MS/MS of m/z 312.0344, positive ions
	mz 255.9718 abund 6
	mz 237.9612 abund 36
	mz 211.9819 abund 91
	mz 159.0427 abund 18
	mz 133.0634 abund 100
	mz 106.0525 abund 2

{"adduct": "[M+H]+", "neutral_mass": "311.0269", "formula": "C12H14BrN3O2", "smiles": "CC(C)(C)OC(=O)Nc1ccc2ncc(Br)n2c1", "instrument": "Orbitrap ID-X", "collision_energy": "60% (normalized)"}
